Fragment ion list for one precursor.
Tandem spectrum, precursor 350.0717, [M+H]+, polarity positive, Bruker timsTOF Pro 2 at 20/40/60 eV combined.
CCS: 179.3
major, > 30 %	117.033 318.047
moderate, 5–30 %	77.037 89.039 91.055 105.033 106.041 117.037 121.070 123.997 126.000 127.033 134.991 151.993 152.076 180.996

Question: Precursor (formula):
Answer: C13H20NO6S2+
Question: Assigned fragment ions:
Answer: 318.047 C12H16NO5S2+; 117.033 C8H5O+; 91.055 C7H7+; 89.039 C7H5+; 77.037 C6H5+
Question: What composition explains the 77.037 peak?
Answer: C6H5+
Question: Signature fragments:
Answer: 105.033 = benzoyl, 77.037 = phenyl
Question: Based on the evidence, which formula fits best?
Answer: C13H19NO6S2
Question: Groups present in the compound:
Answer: ester, sulfone, methoxy, sulfonamide, benzene ring
Question: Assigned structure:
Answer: COC(=O)c1ccc(C)c(S(=O)(=O)NCCCS(C)(=O)=O)c1
